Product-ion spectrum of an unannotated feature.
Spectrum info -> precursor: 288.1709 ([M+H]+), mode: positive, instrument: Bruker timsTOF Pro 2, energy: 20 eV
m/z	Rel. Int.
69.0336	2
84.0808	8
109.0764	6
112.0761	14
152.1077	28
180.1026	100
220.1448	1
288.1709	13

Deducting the [M+H]+ adduct from the precursor gives 288.1709 - 1.0073 = 287.1636 Da.
For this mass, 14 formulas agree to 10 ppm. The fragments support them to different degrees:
C7H23FN7O2P +0.5 ppm, 86%
C16H21N3O2 +0.9 ppm, 100%
C13H22FN3O3 -3.1 ppm, 99%
C14H26NO3P -4.9 ppm, 95%
Most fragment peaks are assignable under C16H21N3O2, so it is kept (+0.9 ppm, RDBE 8).
Going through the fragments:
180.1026 C10H14NO2+, loss of C6H8N2
152.1077 C9H14NO+, loss of C7H8N2O
112.0761 C6H10NO+, loss of C10H12N2O
109.0764 C6H9N2+, loss of C10H13NO2
84.0808 C5H10N+, loss of C11H12N2O2; tetrahydropyridinium (piperidine type)
Assign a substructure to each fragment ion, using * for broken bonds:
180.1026 *C(=O)C1CCCN(C(=O)C2CC2)C1
152.1077 *C1CCCN(C(=O)C2CC2)C1
109.0764 *N(C)c1ccccn1
84.0808 *C1CCCN(*)C1
The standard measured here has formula C16H21N3O2 and structure CN(C(=O)C1CCCN(C(=O)C2CC2)C1)c1ccccn1.
